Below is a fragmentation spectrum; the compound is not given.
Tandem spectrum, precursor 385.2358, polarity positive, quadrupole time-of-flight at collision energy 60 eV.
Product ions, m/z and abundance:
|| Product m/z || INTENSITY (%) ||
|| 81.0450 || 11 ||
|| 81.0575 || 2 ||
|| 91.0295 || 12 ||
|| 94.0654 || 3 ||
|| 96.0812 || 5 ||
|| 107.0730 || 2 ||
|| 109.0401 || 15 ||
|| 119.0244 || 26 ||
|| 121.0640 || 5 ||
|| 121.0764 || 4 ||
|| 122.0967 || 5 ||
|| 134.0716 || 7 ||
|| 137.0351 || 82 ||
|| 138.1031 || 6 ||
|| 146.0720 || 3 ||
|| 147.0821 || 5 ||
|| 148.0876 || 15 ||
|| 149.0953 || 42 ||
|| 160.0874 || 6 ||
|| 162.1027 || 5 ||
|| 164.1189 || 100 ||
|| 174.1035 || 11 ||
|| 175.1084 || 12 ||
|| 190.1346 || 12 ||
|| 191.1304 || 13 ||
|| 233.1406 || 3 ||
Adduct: [M+H]+
Formula: C20H28N6O2
Smiles: CC(C)Oc1ncccc1NC(=O)N1CCN(c2nccc(C(C)C)n2)CC1
